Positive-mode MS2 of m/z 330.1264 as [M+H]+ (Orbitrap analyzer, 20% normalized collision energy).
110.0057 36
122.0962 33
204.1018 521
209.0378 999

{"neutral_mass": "329.1198", "candidate_formulas": "C17H19N3O2S (-2.0 ppm), C10H22ClFN5O2P (+2.3 ppm), C12H22F2NO5P (-3.8 ppm); 27 CHNOPSFCl formulas within 5 ppm", "formula": "C17H19N3O2S", "fragments": "209.0378 C9H9N2O2S+, 204.1018 C12H14NO2+, 122.0962 C8H12N+, 110.0057 C5H4NS+", "groups": "amide; benzene ring; thiophene", "smiles": "N(C(=O)CCC(=O)NN=Cc1cccs1)c1ccc(C)c(C)c1"}
